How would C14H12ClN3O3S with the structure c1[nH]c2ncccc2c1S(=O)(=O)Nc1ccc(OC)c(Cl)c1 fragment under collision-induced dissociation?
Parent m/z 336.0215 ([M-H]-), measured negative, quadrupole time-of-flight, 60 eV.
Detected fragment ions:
Large: 117.0465 [C7H5N2-], 116.0383 [C7H4N2-], 115.0304 [C7H3N2-]
Medium: 132.0329
